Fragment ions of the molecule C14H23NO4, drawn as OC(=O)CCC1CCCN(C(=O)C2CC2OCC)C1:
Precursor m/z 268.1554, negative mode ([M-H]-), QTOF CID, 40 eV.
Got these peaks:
# high [30-100%]
82.0310 [C4H4NO-]; 96.0447 [C5H6NO-]; 108.0459 [C6H6NO-]; 120.0457 [C7H6NO-]; 156.1030 [C8H14NO2-]; 176.1065 [C11H14NO-]; 178.1229 [C11H16NO-]
# mid [5-30%]
146.0581
Collision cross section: 165.0
